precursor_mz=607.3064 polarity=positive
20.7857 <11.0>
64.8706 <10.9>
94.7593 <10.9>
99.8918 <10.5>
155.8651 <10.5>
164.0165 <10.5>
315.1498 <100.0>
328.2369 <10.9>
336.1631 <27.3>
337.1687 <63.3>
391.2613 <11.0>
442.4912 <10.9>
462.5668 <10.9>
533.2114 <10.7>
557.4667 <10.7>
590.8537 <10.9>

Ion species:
[2M+Na]+
Chemical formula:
C16H21FN2O2
Connectivity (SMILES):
O=C(NCCC1CC1)N1CCOC(c2cccc(F)c2)C1
Instrument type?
Bruker timsTOF Pro 2
Energy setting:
20/40/60 eV combined
Collision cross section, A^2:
291.0
